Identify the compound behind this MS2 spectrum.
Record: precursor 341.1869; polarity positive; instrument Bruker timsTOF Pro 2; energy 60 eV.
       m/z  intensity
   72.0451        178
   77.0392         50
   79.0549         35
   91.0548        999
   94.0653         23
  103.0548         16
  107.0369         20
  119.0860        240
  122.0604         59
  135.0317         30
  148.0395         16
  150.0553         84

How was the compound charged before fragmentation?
[M+H]+
Suggest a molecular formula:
C20H24N2O3
Substructures:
amide; methoxy; benzene ring
Annotation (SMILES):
COc1cc(C(=O)N(C)C)ccc1NC(=O)C(C)(C)c1ccccc1
